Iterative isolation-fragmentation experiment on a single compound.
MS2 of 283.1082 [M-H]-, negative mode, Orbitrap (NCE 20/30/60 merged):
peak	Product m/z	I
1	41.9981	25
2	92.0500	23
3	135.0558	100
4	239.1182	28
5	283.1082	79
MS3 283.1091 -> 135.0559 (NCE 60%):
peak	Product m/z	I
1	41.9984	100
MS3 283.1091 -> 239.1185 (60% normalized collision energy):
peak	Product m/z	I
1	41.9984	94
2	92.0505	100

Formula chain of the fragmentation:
C16H15N2O3- -(C9H8O2)-> C7H7N2O-
C16H15N2O3- -(CO2)-> C15H15N2O-
1. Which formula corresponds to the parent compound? C16H16N2O3
2. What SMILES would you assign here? Cc1cccc(C(=O)NCCc2ccc(C(=O)O)cc2)n1
